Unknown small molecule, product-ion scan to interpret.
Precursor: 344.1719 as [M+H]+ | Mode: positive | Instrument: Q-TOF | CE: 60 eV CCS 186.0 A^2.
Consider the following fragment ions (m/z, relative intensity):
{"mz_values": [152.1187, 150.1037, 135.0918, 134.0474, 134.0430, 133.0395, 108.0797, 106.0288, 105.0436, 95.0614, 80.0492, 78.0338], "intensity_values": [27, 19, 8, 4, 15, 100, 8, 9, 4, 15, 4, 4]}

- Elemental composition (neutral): C17H21N5O3
- Assigned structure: COC(=O)Cc1cccc(NC(=O)N2CCC(c3c[nH]cn3)CC2)n1
